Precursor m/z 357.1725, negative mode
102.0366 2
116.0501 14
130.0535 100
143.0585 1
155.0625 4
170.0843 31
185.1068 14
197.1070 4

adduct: [M-H]-
formula: C22H22N4O
fragments: 197.1070 C13H13N2-, 185.1068 C12H13N2-, 170.0843 C11H10N2-, 155.0625 C10H7N2-, 130.0535 C8H6N2-, 116.0501 C8H6N-
smiles: c1ccc2nc(CC3CCN(C(=O)c4ccc(C#N)cc4C)CC3)[nH]c2c1
instrument: Bruker timsTOF Pro 2
collision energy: 60 eV
ccs: 191.6
